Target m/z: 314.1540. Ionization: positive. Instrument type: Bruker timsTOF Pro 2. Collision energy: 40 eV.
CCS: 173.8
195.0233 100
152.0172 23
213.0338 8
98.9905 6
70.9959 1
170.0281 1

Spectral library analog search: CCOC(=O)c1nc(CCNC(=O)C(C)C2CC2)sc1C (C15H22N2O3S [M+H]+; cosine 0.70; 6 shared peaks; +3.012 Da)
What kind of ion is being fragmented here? [M+H]+
Formulas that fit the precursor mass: C14H23N3O3S (+2.3 ppm), C10H22F2N5O2P (-3.8 ppm), C14H20FN3O4 (+9.4 ppm); 33 CHNOPSFCl formulas within 10 ppm
Best-fit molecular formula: C14H23N3O3S
Structural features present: ester; urea; thiazole
Propose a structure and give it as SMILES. CCOC(=O)c1nc(CCNC(=O)N(C)C(C)C)sc1C
